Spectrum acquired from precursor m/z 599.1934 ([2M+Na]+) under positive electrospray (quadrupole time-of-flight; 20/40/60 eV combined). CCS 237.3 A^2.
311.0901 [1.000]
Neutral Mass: 288.1023
Formula: C14H13FN4O2
Smiles: O=C1CN(C(=O)c2ccn(-c3ccc(F)cc3)n2)CCN1
